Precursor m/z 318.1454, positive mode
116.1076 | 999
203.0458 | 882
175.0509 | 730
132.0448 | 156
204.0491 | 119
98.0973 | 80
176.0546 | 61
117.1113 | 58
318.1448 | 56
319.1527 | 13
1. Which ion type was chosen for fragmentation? [M+H]+
2. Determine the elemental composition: C16H19N3O4
3. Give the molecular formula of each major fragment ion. 203.0458 C10H7N2O3+; 175.0509 C9H7N2O2+; 116.1076 C6H14NO+
4. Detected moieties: amide, alcohol, benzene ring, piperidine, pyrimidine
5. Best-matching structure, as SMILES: C(C(=O)N1CCC(O)C(C)C1)n1c(=O)[nH]c(=O)c2ccccc21
6. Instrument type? Bruker timsTOF Pro 2
7. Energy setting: 20 eV
8. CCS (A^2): 172.4
